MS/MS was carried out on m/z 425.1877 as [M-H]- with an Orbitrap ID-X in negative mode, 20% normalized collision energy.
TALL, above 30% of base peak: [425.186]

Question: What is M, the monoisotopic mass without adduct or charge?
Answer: 426.1950
Question: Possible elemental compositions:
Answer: C20H26N8OS (-0.1 ppm), C16H31FN4O6S (+0.3 ppm), C21H32Cl2N4O (-0.8 ppm); 70 CHNOPSFCl formulas within 5 ppm
Question: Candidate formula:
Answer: C20H26N8OS
